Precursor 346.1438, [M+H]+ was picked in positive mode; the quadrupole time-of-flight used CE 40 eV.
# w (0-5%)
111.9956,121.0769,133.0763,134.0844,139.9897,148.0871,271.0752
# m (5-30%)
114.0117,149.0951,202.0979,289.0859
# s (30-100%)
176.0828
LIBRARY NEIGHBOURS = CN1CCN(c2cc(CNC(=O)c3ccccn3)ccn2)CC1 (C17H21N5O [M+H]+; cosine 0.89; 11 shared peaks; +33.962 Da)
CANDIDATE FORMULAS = C14H23N3O5S (+2.0 ppm), C17H20ClN5O (+2.6 ppm), C16H25Cl2N3O (-2.7 ppm); 64 CHNOPSFCl formulas within 10 ppm
FORMULA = C17H20ClN5O
RDBE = 10
SMILES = CN1CCN(c2cc(CNC(=O)c3ncccc3Cl)ccn2)CC1
NAME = 3-chloro-N-{[2-(4-methylpiperazin-1-yl)pyridin-4-yl]methyl}pyridine-2-carboxamide
